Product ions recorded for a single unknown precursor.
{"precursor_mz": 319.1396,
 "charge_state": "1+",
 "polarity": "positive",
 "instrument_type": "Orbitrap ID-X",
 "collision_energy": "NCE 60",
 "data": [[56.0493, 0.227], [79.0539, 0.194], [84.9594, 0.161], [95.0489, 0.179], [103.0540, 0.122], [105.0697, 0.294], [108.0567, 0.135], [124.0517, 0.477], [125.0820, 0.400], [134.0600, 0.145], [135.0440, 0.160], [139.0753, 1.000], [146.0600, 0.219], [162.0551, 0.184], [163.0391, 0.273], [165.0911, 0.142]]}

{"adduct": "[M+H]+", "formula": "C15H18N4O4", "smiles": "COc1cc(OC)cc(C(C(=O)O)N2CCn3ncnc3C2)c1"}
